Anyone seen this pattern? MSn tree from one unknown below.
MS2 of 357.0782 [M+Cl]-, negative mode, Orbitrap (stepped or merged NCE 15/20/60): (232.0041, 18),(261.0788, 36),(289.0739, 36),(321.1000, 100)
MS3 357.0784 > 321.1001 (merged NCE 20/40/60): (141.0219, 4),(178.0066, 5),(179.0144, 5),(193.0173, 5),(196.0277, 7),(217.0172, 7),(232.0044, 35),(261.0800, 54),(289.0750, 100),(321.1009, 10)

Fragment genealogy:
C16H19Cl2N2O3- -(ClH)-> C16H18ClN2O3-
{"formula": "C16H19ClN2O3", "name": "METHYL 8-CHLORO-4-[(3-METHYLBUTYL)AMINO]-2-OXO-1,2-DIHYDROQUINOLINE-3-CARBOXYLATE", "smiles": "c1(C(=O)OC)c(NCCC(C)C)c2cccc(Cl)c2[nH]c1=O"}
